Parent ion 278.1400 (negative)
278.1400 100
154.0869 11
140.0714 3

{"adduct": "[M-H]-", "neutral_mass": "279.1471", "formula": "C15H21NO4", "fragments": "154.0869 C8H12NO2-", "smiles": "O=C(NC1CC=CCC1C(=O)O)C1CCC2CC1CO2", "instrument": "Orbitrap ID-X", "collision_energy": "20% (normalized)"}
